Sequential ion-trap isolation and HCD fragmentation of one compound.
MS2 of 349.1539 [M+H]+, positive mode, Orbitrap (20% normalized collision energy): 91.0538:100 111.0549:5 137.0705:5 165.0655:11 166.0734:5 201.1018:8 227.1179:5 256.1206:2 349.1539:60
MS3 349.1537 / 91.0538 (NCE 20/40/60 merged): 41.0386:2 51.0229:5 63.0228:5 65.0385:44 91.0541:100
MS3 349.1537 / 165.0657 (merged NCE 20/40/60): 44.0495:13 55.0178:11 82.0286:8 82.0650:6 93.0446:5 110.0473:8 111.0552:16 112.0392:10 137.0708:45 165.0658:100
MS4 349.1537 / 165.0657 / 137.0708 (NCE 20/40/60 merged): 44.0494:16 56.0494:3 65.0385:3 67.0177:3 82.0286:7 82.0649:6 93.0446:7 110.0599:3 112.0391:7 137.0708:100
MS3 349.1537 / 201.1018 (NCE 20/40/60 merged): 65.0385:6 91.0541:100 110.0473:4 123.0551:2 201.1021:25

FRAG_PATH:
C21H21N2O3+, minus C14H14N2O3 gives C7H7+
C21H21N2O3+, minus C13H12O gives C8H9N2O2+, minus CO gives C7H9N2O+
C21H21N2O3+, minus C9H8O2 gives C12H13N2O+
1. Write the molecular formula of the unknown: C21H20N2O3
2. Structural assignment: CC(Oc1ccccc1)C(=O)Nc1ncccc1OCc1ccccc1
